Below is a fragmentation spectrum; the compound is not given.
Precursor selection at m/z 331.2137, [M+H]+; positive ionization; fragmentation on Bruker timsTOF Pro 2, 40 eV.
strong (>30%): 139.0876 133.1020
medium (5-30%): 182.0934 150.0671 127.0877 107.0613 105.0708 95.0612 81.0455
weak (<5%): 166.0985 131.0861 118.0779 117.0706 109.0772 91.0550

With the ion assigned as [M+H]+, the free molecule has mass 331.2137 - 1.0073 = 330.2064.
Within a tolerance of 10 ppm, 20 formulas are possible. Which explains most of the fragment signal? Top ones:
C15H27FN4O3 -0.9 ppm, 86%
C18H26N4O2 +2.6 ppm, 91%
C11H23FN10O +7.2 ppm, 91%
Candidate C18H26N4O2 preferred (+2.6 ppm, RDBE 8); candidates such as C11H23FN10O achieve the same coverage only with more heteroatom kinds.
Product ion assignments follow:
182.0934 C8H12N3O2+, loss of C10H15N
139.0876 C7H11N2O+, loss of C11H16N2O
133.1020 C10H13+, loss of C8H14N4O2
127.0877 C6H11N2O+, loss of C12H16N2O
95.0612 C5H7N2+, loss of C13H20N2O2
Putative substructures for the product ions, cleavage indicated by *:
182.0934 *C(=O)NCc1cnn(CCOC)c1
139.0876 *Cc1cnn(CCOC)c1
133.1020 *Cc1c(C)cc(C)cc1C
127.0877 *c1cnn(CCOC)c1
All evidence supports C18H26N4O2 with the connectivity COCCn1cc(CNC(=O)NCc2c(C)cc(C)cc2C)cn1.
